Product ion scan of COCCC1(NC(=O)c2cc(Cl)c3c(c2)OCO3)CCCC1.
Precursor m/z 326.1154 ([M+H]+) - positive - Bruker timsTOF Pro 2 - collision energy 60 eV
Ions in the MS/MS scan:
mz,intensity,formula
67.055,4,C5H7+
72.985,7,
77.039,3,C6H5+
91.055,4,C7H7+
93.034,17,C6H5O+
93.070,12,C7H9+
94.042,30,
95.086,54,C7H11+
99.000,100,C5H4Cl+
111.000,6,C6H4Cl+
126.995,57,C6H4ClO+
129.011,12,C6H6ClO+
142.006,4,C6H5ClNO+
154.990,53,C7H4ClO2+
157.005,4,C7H6ClO2+
182.985,62,C8H4ClO3+
CCS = 173.9
